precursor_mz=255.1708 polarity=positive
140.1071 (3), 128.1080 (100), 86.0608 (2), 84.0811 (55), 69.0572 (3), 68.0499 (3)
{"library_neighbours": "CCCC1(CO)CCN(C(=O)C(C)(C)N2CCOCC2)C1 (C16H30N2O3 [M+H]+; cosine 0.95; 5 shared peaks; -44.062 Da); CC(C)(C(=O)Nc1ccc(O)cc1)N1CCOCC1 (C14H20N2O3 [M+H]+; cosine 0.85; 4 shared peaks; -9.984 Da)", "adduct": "[M+H]+", "formula": "C13H22N2O3", "smiles": "CC(C)(C(=O)NC1C2COCC21)N1CCOCC1", "name": "2-methyl-2-(morpholin-4-yl)-N-[(1R,5S,6R)-3-oxabicyclo[3.1.0]hexan-6-yl]propanamide", "instrument": "Bruker timsTOF Pro 2", "collision_energy": "60 eV", "ccs": "162.8"}
